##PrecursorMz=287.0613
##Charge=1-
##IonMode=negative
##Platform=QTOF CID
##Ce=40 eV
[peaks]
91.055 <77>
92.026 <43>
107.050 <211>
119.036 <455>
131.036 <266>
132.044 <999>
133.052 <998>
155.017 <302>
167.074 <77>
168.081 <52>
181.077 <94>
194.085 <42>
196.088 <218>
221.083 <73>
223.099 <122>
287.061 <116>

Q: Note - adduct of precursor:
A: [M-H]-
Q: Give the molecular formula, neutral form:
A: C13H12N4O2S
Q: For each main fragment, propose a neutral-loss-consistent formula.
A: 155.017 C7H7O2S-; 133.052 C6H5N4-; 131.036 C6H3N4-; 91.055 C7H7-
Q: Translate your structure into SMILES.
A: Cc1cccc(S(=O)(=O)Nc2ccc3nncn3c2)c1
